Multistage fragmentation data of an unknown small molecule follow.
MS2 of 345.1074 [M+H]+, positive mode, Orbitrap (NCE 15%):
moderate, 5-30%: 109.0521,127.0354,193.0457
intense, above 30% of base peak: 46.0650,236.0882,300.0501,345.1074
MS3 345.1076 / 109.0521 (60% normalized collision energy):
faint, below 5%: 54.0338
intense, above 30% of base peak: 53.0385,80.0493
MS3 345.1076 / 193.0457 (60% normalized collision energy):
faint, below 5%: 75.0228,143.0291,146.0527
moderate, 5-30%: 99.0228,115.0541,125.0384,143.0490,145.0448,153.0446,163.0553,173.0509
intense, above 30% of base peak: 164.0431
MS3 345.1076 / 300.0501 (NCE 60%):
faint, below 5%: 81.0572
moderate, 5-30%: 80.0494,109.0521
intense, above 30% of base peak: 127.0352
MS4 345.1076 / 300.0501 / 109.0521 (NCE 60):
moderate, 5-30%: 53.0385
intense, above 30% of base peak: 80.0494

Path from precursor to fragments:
C15H19F2N2O3S+, minus C9H12F2NO2S gives C6H7NO+
C15H19F2N2O3S+, minus C2H7N gives C13H12F2NO3S+, minus C7H5F2O2S gives C6H7NO+
FORMULA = C15H18F2N2O3S
SMILES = CN(C)C(CNS(=O)(=O)Cc1cc(F)ccc1F)c1ccco1
